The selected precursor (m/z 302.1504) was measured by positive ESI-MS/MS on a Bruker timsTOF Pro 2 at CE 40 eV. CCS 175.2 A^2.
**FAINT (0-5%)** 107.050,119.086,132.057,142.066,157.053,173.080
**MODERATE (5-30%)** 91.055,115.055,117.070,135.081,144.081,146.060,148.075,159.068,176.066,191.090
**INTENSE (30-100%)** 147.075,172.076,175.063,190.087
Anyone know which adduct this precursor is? [M+H]+. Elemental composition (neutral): C16H19N3O3. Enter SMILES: COc1cccc2c1CCN(C(=O)Nc1c(C)noc1C)C2.
